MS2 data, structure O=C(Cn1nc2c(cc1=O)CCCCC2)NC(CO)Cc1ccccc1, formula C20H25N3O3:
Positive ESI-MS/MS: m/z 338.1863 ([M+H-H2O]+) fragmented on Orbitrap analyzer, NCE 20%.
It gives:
338.186   100 "C20H24N3O2+"
205.097   2 "C11H13N2O2+"
204.113   9 "C11H14N3O+"
177.102   2 "C10H13N2O+"
150.091   3 "C9H12NO+"
